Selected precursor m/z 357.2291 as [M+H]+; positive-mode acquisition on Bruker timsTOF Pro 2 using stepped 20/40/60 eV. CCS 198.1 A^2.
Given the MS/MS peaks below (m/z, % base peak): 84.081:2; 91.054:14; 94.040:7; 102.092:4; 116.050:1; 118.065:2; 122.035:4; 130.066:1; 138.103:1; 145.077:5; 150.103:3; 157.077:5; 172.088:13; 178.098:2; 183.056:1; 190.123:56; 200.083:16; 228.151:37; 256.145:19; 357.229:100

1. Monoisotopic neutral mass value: 356.2212
2. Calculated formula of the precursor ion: C20H29N4O2+
3. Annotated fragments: 256.145 C15H18N3O+; 228.151 C14H18N3+; 200.083 C11H10N3O+; 190.123 C12H16NO+; 172.088 C10H10N3+; 157.077 C10H9N2+; 94.040 C4H4N3+; 91.054 C7H7+
4. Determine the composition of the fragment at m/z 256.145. C15H18N3O+
5. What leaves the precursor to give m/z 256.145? C5H11NO
6. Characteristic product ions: 91.054 = benzyl/tropylium
7. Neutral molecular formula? C20H28N4O2
8. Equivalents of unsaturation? 9
9. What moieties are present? amide; alcohol; tertiary amine; benzene ring; piperidine; pyrazole
10. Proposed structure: CC(C)Cn1cc(NC(=O)C(c2ccccc2)N2CCC(O)CC2)cn1
